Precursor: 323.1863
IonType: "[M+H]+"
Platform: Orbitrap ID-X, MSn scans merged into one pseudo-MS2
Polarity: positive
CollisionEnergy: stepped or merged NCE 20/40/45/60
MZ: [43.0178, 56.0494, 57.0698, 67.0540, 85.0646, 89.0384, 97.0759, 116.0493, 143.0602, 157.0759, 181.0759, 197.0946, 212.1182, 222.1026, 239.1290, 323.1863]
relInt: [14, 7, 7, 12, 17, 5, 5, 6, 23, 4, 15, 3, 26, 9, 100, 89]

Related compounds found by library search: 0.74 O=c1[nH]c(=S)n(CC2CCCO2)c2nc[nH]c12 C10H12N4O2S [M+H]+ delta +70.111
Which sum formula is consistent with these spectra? C19H22N4O
Enter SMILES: c1ccccc1-c1cnn2c(NCC3CCCO3)c(C)c(C)nc12
